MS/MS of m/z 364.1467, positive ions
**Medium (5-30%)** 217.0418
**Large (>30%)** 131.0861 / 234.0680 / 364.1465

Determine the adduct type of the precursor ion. [M+H]+
Candidate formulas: C21H18FN3O2 (+3.1 ppm), C10H27Cl2N7OS (+5.3 ppm), C11H22N7O5P (-7.1 ppm), C13H25ClF3N3OS (+9.7 ppm); 83 CHNOPSFCl formulas within 10 ppm
Formula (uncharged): C21H18FN3O2
Peak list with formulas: 234.0680 C11H9FN3O2+, 217.0418 C11H6FN2O2+, 131.0861 C10H11+
Which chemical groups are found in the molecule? amide, benzene ring, aryl fluoride
Putative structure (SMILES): c1cc(=O)n(-c2ccc(F)cc2)nc1C(=O)NC1CCc2cc(C)ccc21
Which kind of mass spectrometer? Bruker timsTOF Pro 2
Collision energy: 20 eV
Collision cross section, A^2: 193.8
